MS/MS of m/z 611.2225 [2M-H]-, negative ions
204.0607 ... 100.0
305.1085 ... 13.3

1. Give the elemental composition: C14H18N4O2S
2. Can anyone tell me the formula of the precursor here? C28H35N8O4S2-
3. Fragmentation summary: 204.0607 C10H10N3S-
4. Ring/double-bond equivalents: 8
5. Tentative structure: Cc1cc(C)cc(-c2nnc(NC(=O)NCCCO)s2)c1
6. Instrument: Bruker timsTOF Pro 2
7. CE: 40 eV
8. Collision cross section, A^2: 267.0
